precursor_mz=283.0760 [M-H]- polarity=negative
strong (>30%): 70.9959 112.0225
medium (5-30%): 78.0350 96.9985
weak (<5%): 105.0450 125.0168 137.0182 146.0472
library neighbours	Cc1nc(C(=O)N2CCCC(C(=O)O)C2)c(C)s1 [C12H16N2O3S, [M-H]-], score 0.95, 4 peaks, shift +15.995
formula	C12H16N2O4S
fragments	112.0225 C5H6NS-, 78.0350 C5H4N-
rdbe	6
smiles	n1c(C)sc(C)c1C(=O)N1CCOCC1CC(=O)O
name	2-[4-(2,5-dimethyl-1,3-thiazole-4-carbonyl)morpholin-3-yl]acetic acid
instrument	Bruker timsTOF Pro 2
collision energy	60 eV
ccs	165.7
